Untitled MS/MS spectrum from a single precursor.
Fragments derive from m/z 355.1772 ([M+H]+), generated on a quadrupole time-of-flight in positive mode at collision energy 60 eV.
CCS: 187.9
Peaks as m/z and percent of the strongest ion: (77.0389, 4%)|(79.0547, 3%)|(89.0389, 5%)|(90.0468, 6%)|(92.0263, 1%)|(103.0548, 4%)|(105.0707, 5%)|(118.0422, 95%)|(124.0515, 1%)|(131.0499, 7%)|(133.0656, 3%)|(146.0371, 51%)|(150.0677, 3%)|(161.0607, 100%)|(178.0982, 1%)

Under [M+H]+, neutral M equals 355.1772 - 1.0073 = 354.1699 Da.
formula_candidates=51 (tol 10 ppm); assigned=C19H22N4O3; error=+2.1 ppm; rdbe=11
Assign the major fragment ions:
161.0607 C10H9O2+, loss of C9H14N4O
150.0677 C7H8N3O+, loss of C12H15NO2
133.0656 C9H9O+, loss of C10H14N4O2
131.0499 C9H7O+, loss of C10H16N4O2
105.0707 C8H9+, loss of C11H14N4O3
103.0548 C8H7+, loss of C11H16N4O3
90.0468 C7H6+, loss of C12H17N4O3
89.0389 C7H5+, loss of C12H18N4O3
77.0389 C6H5+, loss of C13H18N4O3; phenyl
Explained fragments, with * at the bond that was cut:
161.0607 *Cc1cc2cc(OC)ccc2o1
133.0656 *Cc1cc2cc(*)ccc2o1
131.0499 *Cc1cc2cc(*)ccc2o1
The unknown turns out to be 3-(3-{[(5-methoxy-1-benzofuran-2-yl)methyl]amino}piperidin-1-yl)-1,2-dihydropyrazin-2-one; its formula is C19H22N4O3 and its SMILES is COc1ccc2oc(CNC3CCCN(c4ncc[nH]c4=O)C3)cc2c1.
